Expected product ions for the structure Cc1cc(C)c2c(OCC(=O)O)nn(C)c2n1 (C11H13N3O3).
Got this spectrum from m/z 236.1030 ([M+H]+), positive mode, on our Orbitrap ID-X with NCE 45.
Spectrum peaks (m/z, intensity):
intense (over 30%): 177.090, 178.098, 163.074
moderate (5 to 30%): 124.076, 152.071, 135.092
faint (up to 5%): 106.065, 121.089, 236.103, 190.086
